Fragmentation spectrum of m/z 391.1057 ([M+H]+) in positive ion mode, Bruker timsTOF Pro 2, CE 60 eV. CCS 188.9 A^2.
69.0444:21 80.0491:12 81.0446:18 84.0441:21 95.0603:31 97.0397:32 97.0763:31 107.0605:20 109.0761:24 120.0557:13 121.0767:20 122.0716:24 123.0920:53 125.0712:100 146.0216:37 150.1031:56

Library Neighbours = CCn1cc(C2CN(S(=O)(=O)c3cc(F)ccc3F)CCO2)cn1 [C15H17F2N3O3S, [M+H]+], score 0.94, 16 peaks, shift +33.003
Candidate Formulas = C15H17F3N4O3S (+2.8 ppm), C12H18N6O7S (+6.8 ppm), C24H19ClO3 (-9.9 ppm); 176 CHNOPSFCl formulas within 10 ppm
Formula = C15H17F3N4O3S
Groups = sulfonamide, pyridine, morpholine, pyrazole, trifluoromethyl
Smiles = CCn1cc(C2CN(S(=O)(=O)c3ccc(C(F)(F)F)nc3)CCO2)cn1
